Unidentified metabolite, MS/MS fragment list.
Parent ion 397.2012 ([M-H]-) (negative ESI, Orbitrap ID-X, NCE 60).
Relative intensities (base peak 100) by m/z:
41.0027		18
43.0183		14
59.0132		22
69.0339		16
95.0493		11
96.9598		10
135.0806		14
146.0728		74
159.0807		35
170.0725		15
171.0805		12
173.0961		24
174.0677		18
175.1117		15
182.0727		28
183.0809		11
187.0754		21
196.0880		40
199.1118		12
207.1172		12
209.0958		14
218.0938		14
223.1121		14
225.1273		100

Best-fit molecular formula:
C24H30O5
Compound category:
Lipids and lipid-like molecules > Fatty Acyls > Fatty alcohols
Suggested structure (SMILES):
c12cccc(CCCC(=O)O)c1OC1CC(O)C(C=CC(O)C(C)CC#CC)C21
What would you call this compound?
beraprost
